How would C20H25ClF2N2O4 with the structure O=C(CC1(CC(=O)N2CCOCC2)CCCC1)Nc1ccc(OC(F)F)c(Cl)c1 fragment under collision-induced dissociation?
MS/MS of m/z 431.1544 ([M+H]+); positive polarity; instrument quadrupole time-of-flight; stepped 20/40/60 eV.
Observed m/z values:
70.029 | 4 C3H4NO+; 81.070 | 5 C6H9+; 88.076 | 11 C4H10NO+; 95.086 | 3 C7H11+; 109.065 | 8 C7H9O+; 114.055 | 16 C5H8NO2+; 196.134 | 4 C11H18NO2+; 210.149 | 25; 238.145 | 100; 344.086 | 8 C16H17ClF2NO3+; 431.155 | 4 C20H26ClF2N2O4+
Ion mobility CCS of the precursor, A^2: 205.1
